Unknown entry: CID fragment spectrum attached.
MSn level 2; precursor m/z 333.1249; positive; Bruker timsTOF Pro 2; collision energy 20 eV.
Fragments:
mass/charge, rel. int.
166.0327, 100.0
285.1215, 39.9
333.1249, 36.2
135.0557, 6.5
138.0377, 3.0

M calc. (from [M+H]+): 333.1249 - 1.0073 = 332.1176 Da
Mass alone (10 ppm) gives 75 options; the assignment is C15H19F3N2OS, error +1.8 ppm, RDBE 6.
So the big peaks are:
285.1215 C14H16F3N2O+, loss of methanethiol (CH4S)
166.0327 C8H8NOS+, loss of C7H12F3N
138.0377 C7H8NS+, loss of C8H12F3NO
135.0557 C7H7N2O+, loss of C8H13F3S
Everything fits 3-[(methylsulfanyl)methyl]-N-[4-(trifluoromethyl)cyclohexyl]pyridine-2-carboxamide, C15H19F3N2OS, SMILES CSCc1cccnc1C(=O)NC1CCC(C(F)(F)F)CC1.
